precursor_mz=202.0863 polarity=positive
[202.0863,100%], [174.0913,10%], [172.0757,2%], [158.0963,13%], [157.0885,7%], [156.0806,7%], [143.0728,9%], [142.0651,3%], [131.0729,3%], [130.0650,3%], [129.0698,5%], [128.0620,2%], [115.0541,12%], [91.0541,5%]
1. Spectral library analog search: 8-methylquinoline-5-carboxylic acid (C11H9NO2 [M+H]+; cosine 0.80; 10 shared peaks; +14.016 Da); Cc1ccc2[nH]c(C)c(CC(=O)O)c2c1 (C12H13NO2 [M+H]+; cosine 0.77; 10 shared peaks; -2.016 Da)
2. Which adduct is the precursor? [M+H]+
3. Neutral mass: 201.0790
4. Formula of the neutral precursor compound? C12H11NO2
5. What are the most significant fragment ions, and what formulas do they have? 174.0913 C11H12NO+, 158.0963 C11H12N+, 157.0885 C11H11N+, 156.0806 C11H10N+, 143.0728 C10H9N+
6. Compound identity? 2,3-dimethylquinoline-4-carboxylic acid
7. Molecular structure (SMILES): Cc1nc2ccccc2c(C(=O)O)c1C
8. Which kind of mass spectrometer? Orbitrap ID-X
9. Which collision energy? NCE 20/60 merged
